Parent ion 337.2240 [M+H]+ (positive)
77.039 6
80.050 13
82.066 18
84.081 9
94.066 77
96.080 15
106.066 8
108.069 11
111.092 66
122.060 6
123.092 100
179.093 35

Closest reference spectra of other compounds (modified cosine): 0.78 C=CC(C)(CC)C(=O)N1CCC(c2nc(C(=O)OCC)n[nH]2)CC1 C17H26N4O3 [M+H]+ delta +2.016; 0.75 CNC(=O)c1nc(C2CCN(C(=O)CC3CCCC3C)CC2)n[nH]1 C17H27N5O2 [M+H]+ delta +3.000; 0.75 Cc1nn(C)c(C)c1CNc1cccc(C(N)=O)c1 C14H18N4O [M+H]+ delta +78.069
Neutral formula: C17H28N4O3
The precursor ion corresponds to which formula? C17H29N4O3+
Neutral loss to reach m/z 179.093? C9H18O2
Which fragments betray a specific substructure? 84.081 = tetrahydropyridinium (piperidine type)
Assigned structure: CCOC(=O)c1nc(C2CCN(C(=O)C(C)C(C)(C)C)CC2)n[nH]1
Compound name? ethyl 3-[1-(2,3,3-trimethylbutanoyl)piperidin-4-yl]-1H-1,2,4-triazole-5-carboxylate
Which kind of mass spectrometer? Bruker timsTOF Pro 2
CE: 60 eV
CCS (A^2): 186.1
